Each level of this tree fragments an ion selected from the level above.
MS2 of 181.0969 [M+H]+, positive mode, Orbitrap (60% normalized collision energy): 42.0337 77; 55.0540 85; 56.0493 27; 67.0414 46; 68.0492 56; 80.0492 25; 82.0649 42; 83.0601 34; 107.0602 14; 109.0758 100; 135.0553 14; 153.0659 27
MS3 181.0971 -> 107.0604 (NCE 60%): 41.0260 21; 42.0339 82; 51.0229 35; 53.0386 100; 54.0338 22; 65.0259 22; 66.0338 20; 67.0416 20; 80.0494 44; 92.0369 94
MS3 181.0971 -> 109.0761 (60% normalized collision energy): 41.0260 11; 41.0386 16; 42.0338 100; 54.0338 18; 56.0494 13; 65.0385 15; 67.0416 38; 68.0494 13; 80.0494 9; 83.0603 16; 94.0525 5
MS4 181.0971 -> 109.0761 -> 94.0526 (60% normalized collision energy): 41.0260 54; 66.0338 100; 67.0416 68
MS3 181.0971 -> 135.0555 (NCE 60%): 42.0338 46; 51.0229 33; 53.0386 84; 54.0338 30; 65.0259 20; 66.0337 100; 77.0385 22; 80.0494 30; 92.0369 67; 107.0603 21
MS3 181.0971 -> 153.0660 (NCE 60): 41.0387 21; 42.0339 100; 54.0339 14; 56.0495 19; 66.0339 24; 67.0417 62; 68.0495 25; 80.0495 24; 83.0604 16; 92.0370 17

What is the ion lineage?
C9H13N2O2+ -(C3H6O2)-> C6H7N2+
C9H13N2O2+ -(C3H4O2)-> C6H9N2+ -(CH3)-> C5H6N2+
C9H13N2O2+ -(C2H6O)-> C7H7N2O+
C9H13N2O2+ -(C2H4)-> C7H9N2O2+
1. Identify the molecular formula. C9H12N2O2
2. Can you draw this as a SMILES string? Cn1ncc(C2CCC2)c1C(=O)O
3. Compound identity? 4-cyclobutyl-1-methyl-1H-pyrazole-5-carboxylic acid
